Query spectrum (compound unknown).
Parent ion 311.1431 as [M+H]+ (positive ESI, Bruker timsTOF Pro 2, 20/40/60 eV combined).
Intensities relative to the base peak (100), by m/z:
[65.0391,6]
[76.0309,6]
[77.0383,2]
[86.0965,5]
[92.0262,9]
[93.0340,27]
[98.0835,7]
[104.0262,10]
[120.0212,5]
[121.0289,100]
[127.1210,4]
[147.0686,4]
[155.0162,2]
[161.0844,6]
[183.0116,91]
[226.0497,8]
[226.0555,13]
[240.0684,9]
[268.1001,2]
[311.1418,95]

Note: [M+H]+ assumed; M = 311.1431 - 1.0073 = 310.1358 Da.
Entry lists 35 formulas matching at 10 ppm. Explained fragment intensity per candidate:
C8H22N8OS2 +0.1 ppm, 74%
C12H23FN2O4S -1.4 ppm, 86%
C15H22N2O3S +2.3 ppm, 88%
C12H21ClF2N4O -4.4 ppm, 63%
C9H23N6O2PS +5.6 ppm, 64%
We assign C15H22N2O3S, which fits the MS/MS peaks best (+2.3 ppm; RDBE = 6).
Taking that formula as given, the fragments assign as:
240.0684 C11H14NO3S+, loss of C4H9N
183.0116 C8H7O3S+, loss of C7H16N2
161.0844 C10H11NO+, loss of C5H12NO2S
104.0262 C7H4O+, loss of C8H19N2O2S
98.0835 C5H10N2+, loss of C10H13O3S
93.0340 C6H5O+, loss of C9H18N2O2S
92.0262 C6H4O+, loss of C9H19N2O2S
76.0309 C6H4+, loss of C9H19N2O3S
65.0391 C5H5+, loss of C10H18N2O3S
Candidate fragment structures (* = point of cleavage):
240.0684 *C(CC)N(*)C(=O)c1ccc(S(C)(=O)=O)cc1
183.0116 *C(=O)c1ccc(S(C)(=O)=O)cc1
104.0262 *C(=O)c1ccc(*)cc1
98.0835 *C1CN(C)CCN1*
Confirmed: CCC1CN(C)CCN1C(=O)c1ccc(S(C)(=O)=O)cc1 (C15H22N2O3S).
